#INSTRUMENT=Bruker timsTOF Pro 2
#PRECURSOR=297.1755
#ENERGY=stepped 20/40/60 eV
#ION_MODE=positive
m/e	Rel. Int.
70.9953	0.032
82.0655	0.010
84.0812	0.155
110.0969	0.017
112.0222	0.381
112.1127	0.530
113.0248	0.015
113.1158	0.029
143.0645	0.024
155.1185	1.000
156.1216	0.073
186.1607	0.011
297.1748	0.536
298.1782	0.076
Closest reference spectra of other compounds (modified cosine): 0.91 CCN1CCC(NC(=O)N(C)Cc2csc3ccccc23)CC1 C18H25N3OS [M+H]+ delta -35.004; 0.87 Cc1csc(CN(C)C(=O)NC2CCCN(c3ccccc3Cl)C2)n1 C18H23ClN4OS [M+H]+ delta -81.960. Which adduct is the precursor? [M+H]+. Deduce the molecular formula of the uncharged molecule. C14H24N4OS. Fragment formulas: 155.1185 C8H15N2O+, 112.1127 C7H14N+, 112.0222 C5H6NS+, 84.0812 C5H10N+. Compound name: 1-(1-ethylpiperidin-3-yl)-3-methyl-3-[(2-methyl-1,3-thiazol-5-yl)methyl]urea. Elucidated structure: CCN1CCCC(NC(=O)N(C)Cc2cnc(C)s2)C1.
